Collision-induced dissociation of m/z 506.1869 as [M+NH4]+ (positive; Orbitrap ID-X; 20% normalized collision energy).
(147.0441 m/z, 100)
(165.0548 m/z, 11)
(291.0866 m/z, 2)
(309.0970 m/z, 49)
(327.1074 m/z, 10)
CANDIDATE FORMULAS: C21H28O13 (+0.2 ppm), C11H25F5N10O2S2 (+1.5 ppm), C16H31F3O11S (-1.7 ppm), C17H33ClF3O8P (-4.7 ppm), C17H30ClFN4O7S (+4.7 ppm); 200 CHNOPSFCl formulas within 5 ppm
FORMULA: C21H28O13
SMILES: O=C(C=Cc1ccc(O)cc1)OCC1OC(OC2(CO)OC(CO)C(O)C2O)C(O)C(O)C1O
